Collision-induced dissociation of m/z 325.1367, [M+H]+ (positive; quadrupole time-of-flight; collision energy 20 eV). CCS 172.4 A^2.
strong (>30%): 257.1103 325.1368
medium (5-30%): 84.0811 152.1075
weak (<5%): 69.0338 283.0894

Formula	C16H18F2N2O3
Smiles	O=C(NC1CCN(C(=O)C2CC2)CC1)c1c(F)ccc(O)c1F
